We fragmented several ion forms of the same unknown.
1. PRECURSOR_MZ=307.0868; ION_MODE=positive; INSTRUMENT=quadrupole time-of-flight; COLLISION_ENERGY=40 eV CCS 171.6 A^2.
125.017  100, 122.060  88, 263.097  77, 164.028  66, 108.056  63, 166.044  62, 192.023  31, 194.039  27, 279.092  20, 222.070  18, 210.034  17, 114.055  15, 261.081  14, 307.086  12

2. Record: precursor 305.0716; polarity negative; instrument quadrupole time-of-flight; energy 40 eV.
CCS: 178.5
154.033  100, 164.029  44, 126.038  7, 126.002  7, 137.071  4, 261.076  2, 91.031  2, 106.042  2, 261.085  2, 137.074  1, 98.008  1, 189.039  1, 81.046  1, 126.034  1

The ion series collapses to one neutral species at 306.0795 from 307.0868 as [M+H]+; 306.0789 from 305.0716 as [M-H]-.
Formula: C13H14N4O3S
Fragments: from the [M+H]+ precursor, 263.097 C12H15N4OS+, 192.023 C8H6N3OS+, 166.044 C7H8N3S+, 164.028 C7H6N3S+, 125.017 C5H5N2S+
Name: 1-[2-(1-methyl-1H-pyrazol-4-yl)-1,3-thiazole-5-carbonyl]pyrrolidine-2-carboxylic acid
Smiles: Cn1cc(-c2ncc(C(=O)N3CCCC3C(=O)O)s2)cn1
